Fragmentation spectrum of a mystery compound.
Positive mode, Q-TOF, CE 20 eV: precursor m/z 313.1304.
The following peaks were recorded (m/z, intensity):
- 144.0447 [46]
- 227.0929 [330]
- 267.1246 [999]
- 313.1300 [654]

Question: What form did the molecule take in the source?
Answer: [M+H]+
Question: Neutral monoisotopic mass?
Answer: 312.1222
Question: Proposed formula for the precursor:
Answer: C16H17N4O3+
Question: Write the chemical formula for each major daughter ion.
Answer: 267.1246 C15H15N4O+, 227.0929 C12H11N4O+, 144.0447 C9H6NO+
Question: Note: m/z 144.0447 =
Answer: C9H6NO+
Question: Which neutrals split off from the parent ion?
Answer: CH2O2 (formic acid (or H2O + CO)) to 267.1246
Question: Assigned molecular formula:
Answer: C16H16N4O3
Question: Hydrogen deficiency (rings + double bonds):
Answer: 11
Question: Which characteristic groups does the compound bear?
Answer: carboxylic acid; amide; nitrile; benzene ring; pyrazole
Question: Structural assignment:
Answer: CC(C)(C(=O)O)n1cc(NC(=O)c2cccc(CC#N)c2)cn1
